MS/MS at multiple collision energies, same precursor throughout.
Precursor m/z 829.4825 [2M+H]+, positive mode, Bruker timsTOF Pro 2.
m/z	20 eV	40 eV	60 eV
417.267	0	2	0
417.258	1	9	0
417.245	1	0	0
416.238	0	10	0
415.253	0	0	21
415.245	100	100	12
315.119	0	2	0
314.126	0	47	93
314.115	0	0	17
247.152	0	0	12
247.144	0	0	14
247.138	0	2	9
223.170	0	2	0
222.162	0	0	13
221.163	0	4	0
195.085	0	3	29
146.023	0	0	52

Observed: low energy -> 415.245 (C21H31N6O3+) base peak; high energy -> 314.126 (C15H16N5O3+) base peak.
Q: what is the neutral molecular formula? C21H30N6O3. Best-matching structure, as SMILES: CCCN(CCC)C(=O)c1ccc(NC(=O)N2CCC(c3nc(=O)[nH][nH]3)CC2)cc1.
